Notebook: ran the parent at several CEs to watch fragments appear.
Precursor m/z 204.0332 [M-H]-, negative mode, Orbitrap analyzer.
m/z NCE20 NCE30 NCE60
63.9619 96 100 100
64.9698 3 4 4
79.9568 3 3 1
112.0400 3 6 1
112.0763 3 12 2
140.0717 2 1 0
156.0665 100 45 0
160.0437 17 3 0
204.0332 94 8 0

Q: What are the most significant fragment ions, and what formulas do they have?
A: 160.0437 C6H10NO2S-; 112.0763 C6H10NO-; 63.9619 O2S-
Q: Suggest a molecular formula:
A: C7H11NO4S
Q: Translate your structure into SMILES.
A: O=C(O)C12CCCN1S(=O)(=O)CC2
